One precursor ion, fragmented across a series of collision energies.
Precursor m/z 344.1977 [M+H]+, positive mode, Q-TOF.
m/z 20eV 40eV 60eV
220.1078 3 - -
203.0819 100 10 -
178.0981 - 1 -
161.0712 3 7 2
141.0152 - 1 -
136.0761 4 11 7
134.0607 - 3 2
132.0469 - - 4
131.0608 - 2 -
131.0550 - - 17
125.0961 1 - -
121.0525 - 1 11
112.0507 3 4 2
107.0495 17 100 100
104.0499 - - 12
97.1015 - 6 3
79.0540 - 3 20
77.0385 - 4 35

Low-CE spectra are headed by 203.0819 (C11H11N2O2+); high-CE spectra are headed by 107.0495 (C7H7O+).
Fragments	203.0819 C11H11N2O2+, 136.0761 C8H10NO+, 107.0495 C7H7O+, 104.0499 C7H6N+, 79.0540 C6H7+, 77.0385 C6H5+
Formula	C19H25N3O3
Smiles	COc1ccccc1C(NC(=O)CC1CCCCC1)c1noc(C)n1
